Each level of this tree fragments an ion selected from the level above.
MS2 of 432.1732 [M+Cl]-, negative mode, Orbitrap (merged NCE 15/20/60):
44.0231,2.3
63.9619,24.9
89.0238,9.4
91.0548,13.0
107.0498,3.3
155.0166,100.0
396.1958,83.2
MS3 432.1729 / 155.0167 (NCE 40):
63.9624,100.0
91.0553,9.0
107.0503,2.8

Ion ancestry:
C19H31ClN3O4S-, minus C12H24ClN3O2 gives C7H7O2S-
{"formula": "C19H31N3O4S", "smiles": "N1(C)CCC(C)(CNC(=O)C(NS(=O)(=O)c2ccc(C)cc2)C(C)O)CC1"}
